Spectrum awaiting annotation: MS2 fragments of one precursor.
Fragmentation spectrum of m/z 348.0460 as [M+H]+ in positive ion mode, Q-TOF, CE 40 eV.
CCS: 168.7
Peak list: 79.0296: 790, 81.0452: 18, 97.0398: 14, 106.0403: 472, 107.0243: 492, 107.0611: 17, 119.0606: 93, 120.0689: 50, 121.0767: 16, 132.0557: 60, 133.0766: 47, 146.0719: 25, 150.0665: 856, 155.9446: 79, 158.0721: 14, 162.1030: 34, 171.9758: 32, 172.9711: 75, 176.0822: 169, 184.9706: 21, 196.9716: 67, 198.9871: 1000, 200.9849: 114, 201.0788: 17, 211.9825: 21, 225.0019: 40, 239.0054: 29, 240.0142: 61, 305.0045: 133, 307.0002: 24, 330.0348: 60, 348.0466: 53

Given [M+H]+, one obtains M = 348.0460 - 1.0073 = 347.0387 Da.
Elemental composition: C14H14BrN5O, +1.6 ppm, RDBE 10.
Top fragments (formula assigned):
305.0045 C12H10BrN4O+, loss of C2H5N
198.9871 C7H8BrN2+, loss of C7H7N3O
176.0822 C9H10N3O+, loss of C5H5BrN2
150.0665 C7H8N3O+, loss of C7H7BrN2
107.0243 C5H3N2O+, loss of C9H12BrN3
106.0403 C5H4N3+, loss of C9H11BrN2O
79.0296 C4H3N2+, loss of C10H12BrN3O
Here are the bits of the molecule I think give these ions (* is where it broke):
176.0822 *CCN(CC*)C(=O)c1cnccn1
107.0243 *C(=O)c1cnccn1
79.0296 *c1cnccn1
Everything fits O=C(c1cnccn1)N1CCN(c2ccc(Br)cn2)CC1, a C14H14BrN5O molecule.
